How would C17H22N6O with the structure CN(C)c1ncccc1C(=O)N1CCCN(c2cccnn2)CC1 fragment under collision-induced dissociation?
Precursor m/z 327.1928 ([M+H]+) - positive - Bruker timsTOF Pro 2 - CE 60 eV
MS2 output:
(149.071, 61)[C8H9N2O+] (122.061, 15) (121.077, 56)[C7H9N2+] (121.040, 10)[C6H5N2O+] (106.053, 8)[C6H6N2+] (104.050, 14)[C7H6N+] (94.065, 34)[C6H8N+] (93.057, 8)[C6H7N+]
(93.045, 12)[C5H5N2+] (92.050, 29)[C6H6N+] (80.050, 30)[C5H6N+] (78.034, 100)[C5H4N+]
